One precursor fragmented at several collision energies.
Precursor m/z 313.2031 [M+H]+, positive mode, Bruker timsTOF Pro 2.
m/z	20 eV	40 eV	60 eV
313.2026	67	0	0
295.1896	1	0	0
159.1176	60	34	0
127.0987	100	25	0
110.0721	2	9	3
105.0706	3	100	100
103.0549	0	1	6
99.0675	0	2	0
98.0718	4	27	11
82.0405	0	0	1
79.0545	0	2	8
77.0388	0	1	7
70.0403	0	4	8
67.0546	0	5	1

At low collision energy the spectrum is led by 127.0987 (C5H11N4+); at high energy, 105.0706 (C8H9+) takes over.
Fragments	159.1176 C12H15+, 127.0987 C5H11N4+, 105.0706 C8H9+, 98.0718 C4H8N3+
Formula	C18H24N4O
Smiles	CCn1cnnc1CNC(=O)C1(c2cccc(C)c2)CCCC1
Name	N-[(4-ethyl-4H-1,2,4-triazol-3-yl)methyl]-1-(3-methylphenyl)cyclopentane-1-carboxamide
